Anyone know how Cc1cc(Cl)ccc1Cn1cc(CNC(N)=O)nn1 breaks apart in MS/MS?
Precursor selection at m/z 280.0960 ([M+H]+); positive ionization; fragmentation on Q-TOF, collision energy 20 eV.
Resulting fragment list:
mz=139.031 rel=1.00 ann=C8H8Cl+ | mz=156.082 rel=0.04 | mz=157.089 rel=0.09 | mz=191.051 rel=0.02 | mz=192.058 rel=0.65 | mz=220.064 rel=0.07 ann=C11H11ClN3+ | mz=237.091 rel=0.24 ann=C11H14ClN4+
CCS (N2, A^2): 166.2
